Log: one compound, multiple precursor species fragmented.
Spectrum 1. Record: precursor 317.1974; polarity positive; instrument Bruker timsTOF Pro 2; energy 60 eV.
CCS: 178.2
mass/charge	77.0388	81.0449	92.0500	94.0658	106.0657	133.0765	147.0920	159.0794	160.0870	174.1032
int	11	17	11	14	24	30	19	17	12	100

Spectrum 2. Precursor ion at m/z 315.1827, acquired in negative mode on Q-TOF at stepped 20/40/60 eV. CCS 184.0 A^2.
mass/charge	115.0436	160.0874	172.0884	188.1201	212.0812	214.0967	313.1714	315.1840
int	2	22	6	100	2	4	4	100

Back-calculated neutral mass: 316.1901 from 317.1974 as [M+H]+; 316.1900 from 315.1827 as [M-H]-.
Proposed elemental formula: C17H24N4O2. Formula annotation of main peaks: from the [M-H]- precursor, 214.0967 C12H12N3O-, 188.1201 C11H14N3-, 172.0884 C10H10N3-, 160.0874 C9H10N3-. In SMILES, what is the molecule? Cc1cc2nc(C)c(CCC(=O)NCC(O)C3CC3)c(C)n2n1. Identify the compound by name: N-(2-cyclopropyl-2-hydroxyethyl)-3-{2,5,7-trimethylpyrazolo[1,5-a]pyrimidin-6-yl}propanamide.
